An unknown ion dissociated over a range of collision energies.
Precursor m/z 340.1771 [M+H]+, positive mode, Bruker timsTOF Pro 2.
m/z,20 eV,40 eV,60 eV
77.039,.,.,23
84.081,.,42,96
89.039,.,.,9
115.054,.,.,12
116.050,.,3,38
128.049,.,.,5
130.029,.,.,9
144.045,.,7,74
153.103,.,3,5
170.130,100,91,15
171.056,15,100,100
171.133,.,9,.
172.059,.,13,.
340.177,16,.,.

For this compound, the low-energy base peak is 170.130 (C8H16N3O+) and the high-energy base peak is 171.056 (C10H7N2O+).
Which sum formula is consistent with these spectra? C18H21N5O2
2D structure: O=C(c1c[nH]nc1-c1ccccc1)N1CCCC(N2CCNC2=O)C1
